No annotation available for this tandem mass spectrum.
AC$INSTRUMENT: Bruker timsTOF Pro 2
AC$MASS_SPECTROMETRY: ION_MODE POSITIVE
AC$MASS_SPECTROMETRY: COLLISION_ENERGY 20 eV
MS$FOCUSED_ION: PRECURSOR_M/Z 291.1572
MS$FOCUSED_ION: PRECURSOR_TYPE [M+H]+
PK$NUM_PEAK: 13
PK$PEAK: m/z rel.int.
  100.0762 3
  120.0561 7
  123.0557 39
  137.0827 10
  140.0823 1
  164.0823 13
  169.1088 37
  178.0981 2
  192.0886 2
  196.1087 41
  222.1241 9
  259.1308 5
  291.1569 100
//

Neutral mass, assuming [M+H]+: 291.1572 - 1.0073 = 290.1499 Da.
Of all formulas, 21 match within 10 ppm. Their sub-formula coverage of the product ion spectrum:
C10H19FN6O3 -1.2 ppm, 87%
C13H18N6O2 +2.8 ppm, 100%
C8H19ClN10 +5.7 ppm, 92%
C10H22N6O2S -8.9 ppm, 86%
Anyone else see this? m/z 259.1308 fits C12H15N6O+ from C13H18N6O2 but nothing from C8H19ClN10.
Final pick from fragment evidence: C13H18N6O2, at +2.8 ppm, RDBE 8.
Which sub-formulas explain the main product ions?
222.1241 C11H16N3O2+, loss of C2H3N3
196.1087 C9H14N3O2+, loss of C4H5N3
169.1088 C7H13N4O+, loss of C6H6N2O
164.0823 C8H10N3O+, loss of C5H9N3O
137.0827 C6H9N4+, loss of C7H10N2O2
123.0557 C6H7N2O+, loss of C7H12N4O
120.0561 C6H6N3+, loss of C7H13N3O2
Output: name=5-[(2S,4R)-1-(3-ethyl-1H-pyrazole-5-carbonyl)-4-methoxypyrrolidin-2-yl]-1H-1,2,4-triazole; formula=C13H18N6O2; smiles=CCc1cc(C(=O)N2CC(OC)CC2c2ncn[nH]2)[nH]n1
